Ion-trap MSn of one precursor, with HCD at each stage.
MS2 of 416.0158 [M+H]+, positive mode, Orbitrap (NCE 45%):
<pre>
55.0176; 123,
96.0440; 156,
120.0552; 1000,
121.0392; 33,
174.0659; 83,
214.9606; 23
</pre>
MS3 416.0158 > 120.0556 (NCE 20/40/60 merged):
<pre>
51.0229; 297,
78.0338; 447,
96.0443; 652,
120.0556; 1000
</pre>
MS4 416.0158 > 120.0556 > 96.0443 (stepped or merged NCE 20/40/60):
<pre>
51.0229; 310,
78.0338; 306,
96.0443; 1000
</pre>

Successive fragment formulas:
C17H12BrFN5O2+ -(C11H6BrFN2O2)-> C6H6N3+
1. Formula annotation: C17H11BrFN5O2
2. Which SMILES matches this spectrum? Fc1ccc(Br)cc1-c1noc(CCc2nc(-c3ccccn3)no2)n1
